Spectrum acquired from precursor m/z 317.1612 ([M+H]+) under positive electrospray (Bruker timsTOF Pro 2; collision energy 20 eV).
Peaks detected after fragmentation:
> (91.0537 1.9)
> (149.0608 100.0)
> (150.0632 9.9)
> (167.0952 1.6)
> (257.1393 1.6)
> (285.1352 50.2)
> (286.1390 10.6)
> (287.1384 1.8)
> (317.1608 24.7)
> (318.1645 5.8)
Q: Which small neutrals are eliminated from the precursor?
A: CH4O (methanol) to 285.1352
Q: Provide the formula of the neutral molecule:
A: C16H20N4O3
Q: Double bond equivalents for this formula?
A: 9
Q: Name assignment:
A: 5-{1-[4-(methoxymethyl)benzoyl]piperidin-3-yl}-2,3-dihydro-1H-1,2,4-triazol-3-one
Q: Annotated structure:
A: COCc1ccc(C(=O)N2CCCC(c3nc(=O)[nH][nH]3)C2)cc1
